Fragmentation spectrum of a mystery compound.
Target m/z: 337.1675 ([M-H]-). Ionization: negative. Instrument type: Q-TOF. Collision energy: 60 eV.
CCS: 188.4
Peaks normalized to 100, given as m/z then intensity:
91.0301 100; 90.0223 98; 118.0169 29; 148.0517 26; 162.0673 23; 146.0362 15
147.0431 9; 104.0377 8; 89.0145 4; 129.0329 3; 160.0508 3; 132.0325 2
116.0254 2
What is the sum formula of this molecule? C19H22N4O2
Elucidated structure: CN(CC1(O)CCN(Cc2ccccc2)C1)C(=O)c1cc(C#N)c[nH]1
Assigned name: N-[(1-benzyl-3-hydroxypyrrolidin-3-yl)methyl]-4-cyano-N-methyl-1H-pyrrole-2-carboxamide
